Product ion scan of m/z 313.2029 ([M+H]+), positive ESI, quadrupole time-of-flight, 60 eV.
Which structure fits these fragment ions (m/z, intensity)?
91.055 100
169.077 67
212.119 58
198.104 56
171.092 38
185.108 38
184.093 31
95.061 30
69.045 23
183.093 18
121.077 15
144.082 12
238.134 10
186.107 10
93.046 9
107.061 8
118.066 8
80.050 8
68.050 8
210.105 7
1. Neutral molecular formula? C18H24N4O
2. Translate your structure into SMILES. OCCCN1CCN(c2ccnc(Cc3ccccc3)n2)CC1
